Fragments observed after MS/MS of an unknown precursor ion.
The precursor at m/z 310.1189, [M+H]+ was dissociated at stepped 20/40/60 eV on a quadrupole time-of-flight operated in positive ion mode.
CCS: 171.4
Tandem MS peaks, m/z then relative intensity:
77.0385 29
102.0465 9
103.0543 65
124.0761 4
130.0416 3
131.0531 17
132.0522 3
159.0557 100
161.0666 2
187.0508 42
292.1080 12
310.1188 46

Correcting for [M+H]+, the parent compound comes out at 310.1189 - 1.0073 = 309.1116 Da.
There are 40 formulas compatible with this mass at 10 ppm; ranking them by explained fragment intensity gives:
C8H17FN7O3P +0.6 ppm, 94%
C11H16N7O2P +4.3 ppm, 93%
C17H15N3O3 +0.9 ppm, 92%
C10H15N9OS -1.3 ppm, 92%
C12H16ClN7O +3.7 ppm, 92%
Result: C17H15N3O3 (+0.9 ppm, RDBE 12). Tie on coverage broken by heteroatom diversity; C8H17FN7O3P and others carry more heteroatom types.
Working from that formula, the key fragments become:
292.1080 C17H14N3O2+, loss of water (H2O)
187.0508 C10H7N2O2+, loss of C7H9NO
159.0557 C9H7N2O+, loss of C8H9NO2
124.0761 C7H10NO+, loss of C10H6N2O2
77.0385 C6H5+, loss of C11H11N3O3; phenyl
Likely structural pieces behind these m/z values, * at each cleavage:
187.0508 *C(=O)Cc1n[nH]c(=O)c2ccccc12
159.0557 *Cc1n[nH]c(=O)c2ccccc12
124.0761 *Nc1ccc(OC)cc1
77.0385 *c1ccc(*)cc1
Structure: COc1ccc(NC(=O)Cc2n[nH]c(=O)c3ccccc23)cc1 (C17H15N3O3).
